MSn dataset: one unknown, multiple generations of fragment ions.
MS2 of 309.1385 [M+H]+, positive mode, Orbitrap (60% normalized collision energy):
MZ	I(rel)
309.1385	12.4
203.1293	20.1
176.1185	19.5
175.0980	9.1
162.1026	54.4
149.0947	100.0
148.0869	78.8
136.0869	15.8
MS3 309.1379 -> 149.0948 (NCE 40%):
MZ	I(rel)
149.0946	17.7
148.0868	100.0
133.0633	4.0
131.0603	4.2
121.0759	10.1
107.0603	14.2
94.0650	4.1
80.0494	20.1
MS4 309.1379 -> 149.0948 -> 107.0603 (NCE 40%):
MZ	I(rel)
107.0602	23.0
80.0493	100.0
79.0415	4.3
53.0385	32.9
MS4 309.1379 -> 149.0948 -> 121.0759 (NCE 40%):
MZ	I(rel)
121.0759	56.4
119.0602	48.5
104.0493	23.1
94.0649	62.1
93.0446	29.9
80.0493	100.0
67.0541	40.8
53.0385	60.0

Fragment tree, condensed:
C14H21N4O2S+ -(C6H10NO2S)-> C8H11N3+ -(C2H4N)-> C6H7N2+
C14H21N4O2S+ -(C6H10NO2S)-> C8H11N3+ -(CH2N)-> C7H9N2+
formula: C14H20N4O2S
smiles: O=S(=O)(C1CC1)N1CCN(c2ncnc3c2CCC3)CC1
